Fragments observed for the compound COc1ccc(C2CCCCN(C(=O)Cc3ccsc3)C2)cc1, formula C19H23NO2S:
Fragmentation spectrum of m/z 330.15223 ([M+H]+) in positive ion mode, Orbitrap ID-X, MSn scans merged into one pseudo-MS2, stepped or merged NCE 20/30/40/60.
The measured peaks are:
51.02288 <0.04> / 65.03846 <0.04> / 77.03846 <0.05> / 78.04629 <0.29> /
81.06962 <0.10> / 91.05408 <0.13> / 95.04901 <0.07> / 97.01031 <0.26> /
98.09621 <0.10> / 121.06456 <1.00> / 125.00525 <0.04> / 126.03697 <0.05> /
135.08024 <0.04> / 147.08025 <0.08> / 154.03194 <0.05> / 161.09594 <0.03> /
189.12726 <0.09> / 206.15389 <0.52> / 222.09481 <0.09> / 330.15200 <0.89>
